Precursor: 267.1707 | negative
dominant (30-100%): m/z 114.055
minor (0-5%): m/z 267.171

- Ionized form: [M-H]-
- State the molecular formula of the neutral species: C14H24N2O3
- Which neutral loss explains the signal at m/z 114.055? C9H15NO
- Annotated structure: CC(NC(=O)NC1CC(C(=O)O)C1)C1CCCCC1
- Instrument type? Orbitrap ID-X
- Which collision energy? NCE 30
